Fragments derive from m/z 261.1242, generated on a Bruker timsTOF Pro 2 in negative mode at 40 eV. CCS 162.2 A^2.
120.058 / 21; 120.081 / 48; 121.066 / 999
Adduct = [M-H]-
Neutral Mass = 262.1317
Formula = C14H18N2O3
Smiles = Cc1cccc(C)c1OCC(=O)NC1CNC(=O)C1
